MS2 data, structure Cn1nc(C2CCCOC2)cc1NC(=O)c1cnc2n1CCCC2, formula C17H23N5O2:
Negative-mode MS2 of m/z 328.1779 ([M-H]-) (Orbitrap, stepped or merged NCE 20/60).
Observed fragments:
# m/z  relative abundance  Ion
328.178  1.00
121.076  0.06  C7H9N2-
119.061  0.34  C7H7N2-
68.050  0.09
